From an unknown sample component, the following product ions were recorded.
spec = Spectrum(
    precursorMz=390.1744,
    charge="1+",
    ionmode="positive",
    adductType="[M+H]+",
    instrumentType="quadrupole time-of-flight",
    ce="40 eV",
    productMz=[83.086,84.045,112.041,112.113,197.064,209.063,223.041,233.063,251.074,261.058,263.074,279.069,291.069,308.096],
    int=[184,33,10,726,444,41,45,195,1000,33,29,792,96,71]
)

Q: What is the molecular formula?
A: C19H21F2N5O2
Q: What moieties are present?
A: amide; lactam; benzene ring; aryl fluoride
Q: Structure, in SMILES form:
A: O=C(Nc1nc(-c2c(F)cccc2F)n[nH]1)C1CC(=O)N(C2CCCCC2)C1
